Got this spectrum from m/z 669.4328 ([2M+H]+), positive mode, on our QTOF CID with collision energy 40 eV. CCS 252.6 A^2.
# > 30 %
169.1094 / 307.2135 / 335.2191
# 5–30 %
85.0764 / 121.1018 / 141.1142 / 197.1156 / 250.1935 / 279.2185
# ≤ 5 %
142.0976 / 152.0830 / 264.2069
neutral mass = 334.2117
formula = C16H26N6O2
smiles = O=C(CCC1CCCCC1)N1CCN(C(=O)Cn2cnnn2)CC1
